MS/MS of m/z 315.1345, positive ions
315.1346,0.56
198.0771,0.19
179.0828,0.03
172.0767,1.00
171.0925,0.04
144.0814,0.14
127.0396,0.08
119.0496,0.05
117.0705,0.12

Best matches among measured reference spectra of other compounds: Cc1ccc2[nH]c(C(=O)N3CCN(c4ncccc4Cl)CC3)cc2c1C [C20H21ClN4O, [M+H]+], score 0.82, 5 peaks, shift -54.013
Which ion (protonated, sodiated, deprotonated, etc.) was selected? [M+H]+
Candidate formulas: C17H18N2O4 (+1.8 ppm), C13H25F2O2PS (-2.8 ppm), C20H17F3 (-3.2 ppm), C12H24FO6P (-7.1 ppm); 48 CHNOPSFCl formulas within 10 ppm
Deduce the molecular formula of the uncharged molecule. C17H18N2O4
Write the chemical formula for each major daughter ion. 172.0767 C11H10NO+; 144.0814 C10H10N+; 127.0396 C6H7O3+
Proposed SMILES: COC(=O)C1(C(=O)NCc2coc(-c3ccc(C)cc3)n2)CC1
Which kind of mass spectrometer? Bruker timsTOF Pro 2
Which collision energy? 20 eV
CCS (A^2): 175.6
